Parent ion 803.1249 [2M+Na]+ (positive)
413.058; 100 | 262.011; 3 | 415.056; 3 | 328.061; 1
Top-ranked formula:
C16H17F3N2O2S2
Rings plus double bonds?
8
What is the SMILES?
O=S(=O)(NC1(c2nccs2)CCCC1)c1ccc(CC(F)(F)F)cc1
Compound:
N-[1-(1,3-thiazol-2-yl)cyclopentyl]-4-(2,2,2-trifluoroethyl)benzene-1-sulfonamide
Which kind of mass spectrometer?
Bruker timsTOF Pro 2
Which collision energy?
40 eV
CCS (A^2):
267.9
